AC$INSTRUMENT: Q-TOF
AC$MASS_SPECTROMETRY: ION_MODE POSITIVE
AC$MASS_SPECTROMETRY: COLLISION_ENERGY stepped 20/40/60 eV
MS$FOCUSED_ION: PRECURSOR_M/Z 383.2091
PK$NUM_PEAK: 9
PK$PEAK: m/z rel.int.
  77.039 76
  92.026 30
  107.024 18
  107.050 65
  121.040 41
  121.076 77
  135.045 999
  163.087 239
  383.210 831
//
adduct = [M+H]+
formula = C21H26N4O3
groups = amide; methoxy; benzene ring; piperazine; imidazole
smiles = COc1ccc(C(=O)N2CCN(C(=O)c3cnc4n3C(C)CCC4)CC2)cc1
